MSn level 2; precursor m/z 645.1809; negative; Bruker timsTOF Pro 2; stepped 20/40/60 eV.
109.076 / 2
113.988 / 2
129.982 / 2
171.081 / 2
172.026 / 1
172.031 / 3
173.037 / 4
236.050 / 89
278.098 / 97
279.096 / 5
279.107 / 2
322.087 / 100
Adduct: [2M-H]-
Formula: C14H17N3O4S
Precursor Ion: C28H33N6O8S2-
Fragments: 236.050 C10H10N3O2S-; 173.037 C6H9N2O2S-
Name: 2-{3-[1-(propan-2-yl)-1H-imidazole-4-sulfonamido]phenyl}acetic acid
Smiles: CC(C)n1cnc(S(=O)(=O)Nc2cccc(CC(=O)O)c2)c1
